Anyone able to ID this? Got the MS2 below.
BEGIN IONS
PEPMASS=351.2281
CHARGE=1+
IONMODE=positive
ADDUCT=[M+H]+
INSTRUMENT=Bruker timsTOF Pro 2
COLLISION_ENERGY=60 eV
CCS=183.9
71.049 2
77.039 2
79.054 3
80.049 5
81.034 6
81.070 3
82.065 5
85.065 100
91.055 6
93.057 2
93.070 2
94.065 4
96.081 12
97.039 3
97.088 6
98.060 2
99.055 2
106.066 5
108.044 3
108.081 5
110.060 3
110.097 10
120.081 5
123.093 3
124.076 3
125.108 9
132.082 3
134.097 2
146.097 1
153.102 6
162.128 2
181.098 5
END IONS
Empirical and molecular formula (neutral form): C19H30N2O4
What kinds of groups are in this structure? amide, methoxy, piperidine, pyrrolidine
Structure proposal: COC(C(=O)N1CC2CCCN(C(=O)C(OC)C3CC3)C2C1)C1CC1
